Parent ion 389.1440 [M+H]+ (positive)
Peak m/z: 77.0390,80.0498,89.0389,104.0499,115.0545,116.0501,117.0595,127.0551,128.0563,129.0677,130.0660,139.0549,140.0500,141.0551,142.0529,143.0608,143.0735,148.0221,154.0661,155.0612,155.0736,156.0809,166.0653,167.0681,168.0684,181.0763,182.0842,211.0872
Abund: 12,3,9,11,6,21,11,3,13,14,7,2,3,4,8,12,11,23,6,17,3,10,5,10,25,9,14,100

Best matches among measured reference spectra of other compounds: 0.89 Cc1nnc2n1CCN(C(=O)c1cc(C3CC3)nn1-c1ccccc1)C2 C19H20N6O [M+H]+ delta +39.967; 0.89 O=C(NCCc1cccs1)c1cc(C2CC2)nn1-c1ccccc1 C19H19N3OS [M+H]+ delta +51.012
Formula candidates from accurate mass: C11H23ClF2N8OS (-1.3 ppm), C22H20N4OS (+2.4 ppm), C15H27ClF2N2O3S (-8.2 ppm); 129 CHNOPSFCl formulas within 10 ppm
Provide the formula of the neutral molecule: C22H20N4OS
Give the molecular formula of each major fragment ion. 211.0872 C13H11N2O+; 168.0684 C11H8N2+; 148.0221 C8H6NS+
Can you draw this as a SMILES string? c1c(C2CC2)nn(-c2ccccc2)c1C(=O)N(C)Cc1nc2ccccc2s1
What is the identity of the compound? N-[(1,3-benzothiazol-2-yl)methyl]-3-cyclopropyl-N-methyl-1-phenyl-1H-pyrazole-5-carboxamide
MS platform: Bruker timsTOF Pro 2
Collision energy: 60 eV
CCS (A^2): 192.9
